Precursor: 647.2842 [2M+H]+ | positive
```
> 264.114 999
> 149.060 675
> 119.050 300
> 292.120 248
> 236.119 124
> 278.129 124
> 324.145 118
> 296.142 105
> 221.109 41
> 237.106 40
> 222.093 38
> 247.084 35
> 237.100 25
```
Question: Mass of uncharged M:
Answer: 323.1382
Question: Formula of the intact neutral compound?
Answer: C17H17N5O2
Question: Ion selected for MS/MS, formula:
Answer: C34H35N10O4+
Question: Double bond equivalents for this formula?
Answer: 12
Question: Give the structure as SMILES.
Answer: COCc1cccc(C(=O)Nc2ccc(C)c(-n3cnnn3)c2)c1
Question: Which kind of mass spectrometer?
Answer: Bruker timsTOF Pro 2
Question: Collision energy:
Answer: 40 eV
Question: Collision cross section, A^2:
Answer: 244.8
